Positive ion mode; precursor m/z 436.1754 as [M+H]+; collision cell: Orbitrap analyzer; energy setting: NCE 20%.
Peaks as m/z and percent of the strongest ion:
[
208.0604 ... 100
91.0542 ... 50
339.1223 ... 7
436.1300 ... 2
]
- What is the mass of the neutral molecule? 435.1682
- Report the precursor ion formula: C25H26NO6+
- Peak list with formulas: 208.0604 C10H10NO4+; 91.0542 C7H7+
- What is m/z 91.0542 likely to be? C7H7+
- Seeing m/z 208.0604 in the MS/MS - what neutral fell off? C15H16O2
- Which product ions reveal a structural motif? 91.0542 = benzyl/tropylium
- what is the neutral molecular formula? C25H25NO6
- In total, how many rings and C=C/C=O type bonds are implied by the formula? 14
- Which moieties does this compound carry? amide; methoxy; benzene ring; pyrrolidine
- Can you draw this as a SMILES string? COc1ccc(C2CCCN2C(=O)c2cc(=O)c(OCc3ccccc3)co2)c(OC)c1
